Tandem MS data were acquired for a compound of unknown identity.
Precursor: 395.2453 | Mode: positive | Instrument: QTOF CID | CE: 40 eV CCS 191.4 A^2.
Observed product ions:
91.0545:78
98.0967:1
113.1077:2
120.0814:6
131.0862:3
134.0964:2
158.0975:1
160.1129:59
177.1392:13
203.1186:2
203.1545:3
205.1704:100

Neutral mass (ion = [M+H]+): 395.2453 - 1.0073 = 394.2380 Da.
46 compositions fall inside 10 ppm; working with C23H30N4O2 (+2.9 ppm; RDBE 11).
Which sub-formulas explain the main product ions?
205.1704 C13H21N2+, loss of C10H10N2O2
177.1392 C11H17N2+, loss of C12H14N2O2
160.1129 C11H14N+, loss of C12H17N3O2
120.0814 C8H10N+, loss of C15H21N3O2
91.0545 C7H7+, loss of C16H24N4O2; benzyl/tropylium
Substructure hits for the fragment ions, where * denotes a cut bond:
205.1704 *N(CC)C1CCN(Cc2ccccc2)C1
177.1392 *N(*)C1CCN(Cc2ccccc2)C1
160.1129 *C1CCN(Cc2ccccc2)C1
91.0545 *Cc1ccccc1
Output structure CCN(C(=O)NCCc1cccc(C(N)=O)c1)C1CCN(Cc2ccccc2)C1, formula C23H30N4O2.
